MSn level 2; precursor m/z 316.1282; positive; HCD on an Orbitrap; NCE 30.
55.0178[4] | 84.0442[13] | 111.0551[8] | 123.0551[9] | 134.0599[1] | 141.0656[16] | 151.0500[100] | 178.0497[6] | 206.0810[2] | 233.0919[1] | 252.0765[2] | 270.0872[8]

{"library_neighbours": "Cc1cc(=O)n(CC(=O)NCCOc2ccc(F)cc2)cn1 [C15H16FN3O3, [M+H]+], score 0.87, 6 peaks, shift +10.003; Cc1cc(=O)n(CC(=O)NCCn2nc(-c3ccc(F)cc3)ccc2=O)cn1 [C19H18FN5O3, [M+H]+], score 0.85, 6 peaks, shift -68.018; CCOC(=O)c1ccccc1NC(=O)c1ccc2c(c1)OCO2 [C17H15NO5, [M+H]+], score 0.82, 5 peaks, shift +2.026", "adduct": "[M+H]+", "formula": "C16H17N3O4", "precursor_ion": "C16H18N3O4+", "fragments": "270.0872 C14H12N3O3+, 178.0497 C9H8NO3+, 151.0500 C7H7N2O2+, 123.0551 C6H7N2O+, 111.0551 C5H7N2O+, 55.0178 C3H3O+", "rdbe": "10", "smiles": "c1c(C)ncn(CC(=O)Nc2ccccc2C(=O)OCC)c1=O"}
